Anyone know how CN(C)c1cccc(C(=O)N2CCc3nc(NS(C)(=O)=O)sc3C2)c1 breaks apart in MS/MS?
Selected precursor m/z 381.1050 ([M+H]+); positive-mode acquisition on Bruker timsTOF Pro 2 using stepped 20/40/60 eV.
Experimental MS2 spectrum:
over 30%: 120.082; 121.089; 381.106
5 to 30%: 139.033; 148.076; 149.084; 154.044; 165.103; 177.103; 217.010
up to 5%: 106.065; 134.061
